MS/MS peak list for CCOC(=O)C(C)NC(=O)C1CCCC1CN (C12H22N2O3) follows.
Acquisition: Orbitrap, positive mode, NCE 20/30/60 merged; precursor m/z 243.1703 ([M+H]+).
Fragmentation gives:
118.086 999 C5H12NO2+
81.070 770 C6H9+
226.144 608 C12H20NO3+
109.065 395 C7H9O+
44.049 345 C2H6N+
126.091 344 C7H12NO+
243.171 247 C12H23N2O3+
79.054 221 C6H7+
152.107 213 C9H14NO+
70.028 118 C3H4NO+
225.160 39 C12H21N2O2+
53.038 26 C4H5+
